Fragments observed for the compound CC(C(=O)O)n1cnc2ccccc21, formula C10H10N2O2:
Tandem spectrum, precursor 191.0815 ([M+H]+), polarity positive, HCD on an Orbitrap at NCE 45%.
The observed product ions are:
| m/z | rel. int. |
|---|---|
| 92.0492 | 73 |
| 118.0523 | 43 |
| 119.0601 | 999 |
| 145.0758 | 202 |
| 191.0814 | 94 |
